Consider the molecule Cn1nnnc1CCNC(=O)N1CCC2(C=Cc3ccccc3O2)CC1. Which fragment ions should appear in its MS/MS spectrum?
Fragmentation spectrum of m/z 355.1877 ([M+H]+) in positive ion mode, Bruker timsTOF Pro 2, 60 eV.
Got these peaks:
s (>30%):
144.0577, 157.0655, 200.0714
m (5-30%):
107.0497, 111.0558, 115.0547
w (<5%):
97.0402, 116.0624, 128.0624, 152.0628
Ion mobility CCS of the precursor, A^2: 189.9
